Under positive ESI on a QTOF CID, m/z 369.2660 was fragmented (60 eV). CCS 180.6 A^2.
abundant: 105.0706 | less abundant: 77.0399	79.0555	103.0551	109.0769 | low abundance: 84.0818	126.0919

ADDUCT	[M+H]+
NEUTRAL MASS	368.2576
CANDIDATE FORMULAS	C22H32N4O (+3.0 ppm), C19H38F2O2S (+7.2 ppm), C16H37ClN4O3 (+9.0 ppm); 23 CHNOPSFCl formulas within 10 ppm
FORMULA	C22H32N4O
FRAGMENTS	109.0769 C6H9N2+; 105.0706 C8H9+; 103.0551 C8H7+; 79.0555 C6H7+; 77.0399 C6H5+
RDBE	9
SMILES	CNCC1CCCN1C(=O)CCc1c(C)nn(Cc2ccc(C)cc2)c1C
